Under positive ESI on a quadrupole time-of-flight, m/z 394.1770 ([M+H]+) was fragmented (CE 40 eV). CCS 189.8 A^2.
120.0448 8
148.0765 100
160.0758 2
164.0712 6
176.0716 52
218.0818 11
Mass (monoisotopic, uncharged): 393.1689. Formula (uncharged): C22H23N3O4. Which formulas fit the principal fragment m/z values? 218.0818 C12H12NO3+; 176.0716 C10H10NO2+; 164.0712 C9H10NO2+; 148.0765 C9H10NO+; 120.0448 C7H6NO+. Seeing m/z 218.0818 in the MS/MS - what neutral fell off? C10H12N2O. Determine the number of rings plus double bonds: 13. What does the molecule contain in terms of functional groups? amide, lactam, benzene ring. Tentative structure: c1cccc2c1OC(C)C(=O)N2CCC(=O)N1CC(C(N)=O)Cc2ccccc21.
